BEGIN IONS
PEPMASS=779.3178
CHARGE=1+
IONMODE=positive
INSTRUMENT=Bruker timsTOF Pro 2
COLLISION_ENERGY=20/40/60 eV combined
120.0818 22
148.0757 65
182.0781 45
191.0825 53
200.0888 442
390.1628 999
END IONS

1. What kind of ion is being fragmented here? [2M+H]+
2. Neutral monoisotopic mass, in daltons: 389.1551
3. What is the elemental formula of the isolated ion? C40H43F4N6O6+
4. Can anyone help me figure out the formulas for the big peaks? 390.1628 C20H22F2N3O3+; 182.0781 C10H10F2N+; 148.0757 C9H10NO+
5. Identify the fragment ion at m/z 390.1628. C20H22F2N3O3+
6. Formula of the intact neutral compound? C20H21F2N3O3
7. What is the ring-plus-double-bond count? 11
8. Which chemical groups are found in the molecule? amide, urea, benzene ring, morpholine, aryl fluoride
9. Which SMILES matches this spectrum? CNC(=O)c1ccc(CNC(=O)N2CCOC(c3ccc(F)c(F)c3)C2)cc1
